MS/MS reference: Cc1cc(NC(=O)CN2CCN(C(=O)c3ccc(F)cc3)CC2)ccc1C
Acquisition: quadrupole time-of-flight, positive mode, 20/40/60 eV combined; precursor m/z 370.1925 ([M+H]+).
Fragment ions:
{75.023, 2%} C6H3+ | {95.029, 24%} C6H4F+ | {99.092, 19%} C5H11N2+ | {123.025, 100%} C7H4FO+ | {166.067, 11%} C9H9FNO+ | {192.082, 4%} C11H11FNO+ | {221.109, 60%} C12H14FN2O+ | {370.194, 32%} C21H25FN3O2+
CCS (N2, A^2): 198.3
